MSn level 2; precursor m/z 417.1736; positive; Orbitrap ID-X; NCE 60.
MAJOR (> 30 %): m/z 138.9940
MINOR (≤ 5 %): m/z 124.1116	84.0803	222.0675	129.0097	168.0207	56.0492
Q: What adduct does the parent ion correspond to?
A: [M+H]+
Q: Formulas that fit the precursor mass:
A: C16H28N6O3S2 (-0.3 ppm), C23H26ClFN2O2 (-0.9 ppm), C20H27ClF2N2O3 (-3.6 ppm); 75 CHNOPSFCl formulas within 5 ppm
Q: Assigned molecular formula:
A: C23H26ClFN2O2
Q: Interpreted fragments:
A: 124.1116 C8H14N+
Q: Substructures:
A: amide; tertiary amine; benzene ring; piperidine; aryl fluoride; aryl chloride
Q: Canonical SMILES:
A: O=C(c1ccc(Cl)cc1)N1CCC(N2CCC(Oc3ccccc3F)CC2)CC1
